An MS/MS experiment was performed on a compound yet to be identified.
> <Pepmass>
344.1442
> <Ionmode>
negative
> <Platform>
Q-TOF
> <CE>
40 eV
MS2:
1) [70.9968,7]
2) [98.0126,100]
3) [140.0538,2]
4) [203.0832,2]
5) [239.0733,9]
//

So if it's [M-H]-, the molecule itself is 344.1442 + 1.0073 = 345.1515 Da.
Taking C18H23N3O2S from the 56 candidates at 10 ppm (+1.1 ppm error, RDBE 9).
Fragment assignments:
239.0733 C10H13N3O2S-, loss of C8H9
98.0126 C3H2N2O2-, loss of C15H20NS
Substructure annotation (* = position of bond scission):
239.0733 *C(NC(=O)c1sc(CCC)nc1C)C(N)=O
98.0126 *C(=O)NC(*)C(N)=O
Pretty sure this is CCCc1nc(C)c(C(=O)NC(C(N)=O)C(C)c2ccccc2)s1 - formula checks out as C18H23N3O2S.
